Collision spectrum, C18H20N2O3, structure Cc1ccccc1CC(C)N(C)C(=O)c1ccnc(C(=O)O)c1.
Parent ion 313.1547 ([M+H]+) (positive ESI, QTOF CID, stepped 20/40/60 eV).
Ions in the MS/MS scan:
medium (5-30%): 166.066, 180.081, 181.089, 198.128, 295.144
tall (above 30% of base peak): 105.070, 167.073, 182.096, 210.092, 239.155, 267.149, 313.155
